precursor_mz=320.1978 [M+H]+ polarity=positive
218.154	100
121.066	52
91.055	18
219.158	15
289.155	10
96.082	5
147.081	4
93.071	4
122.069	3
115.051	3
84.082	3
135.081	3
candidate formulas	C17H25N3O3 (+2.9 ppm), C10H22FN9O2 (+7.8 ppm), C17H28ClF2N (+8.4 ppm), C12H23F2N7O (-8.4 ppm); 17 CHNOPSFCl formulas within 10 ppm
formula	C17H25N3O3
smiles	CNC(=O)NC(=O)CN1CCCC(Cc2ccccc2OC)C1
instrument	Bruker timsTOF Pro 2
collision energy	40 eV
ccs	178.6
